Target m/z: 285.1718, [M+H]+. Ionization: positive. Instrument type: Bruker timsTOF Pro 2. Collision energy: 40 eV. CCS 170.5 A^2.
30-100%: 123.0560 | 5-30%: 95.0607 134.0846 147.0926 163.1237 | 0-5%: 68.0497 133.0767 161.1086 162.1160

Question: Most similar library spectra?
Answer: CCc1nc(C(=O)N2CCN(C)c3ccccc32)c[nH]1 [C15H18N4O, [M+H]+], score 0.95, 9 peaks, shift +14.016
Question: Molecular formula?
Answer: C16H20N4O
Question: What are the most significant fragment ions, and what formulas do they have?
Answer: 134.0846 C8H10N2+; 123.0560 C6H7N2O+; 95.0607 C5H7N2+
Question: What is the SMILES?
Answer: CCc1nc(C(=O)N2CCN(CC)c3ccccc32)c[nH]1
Question: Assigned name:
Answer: 1-ethyl-4-(2-ethyl-1H-imidazole-4-carbonyl)-1,2,3,4-tetrahydroquinoxaline
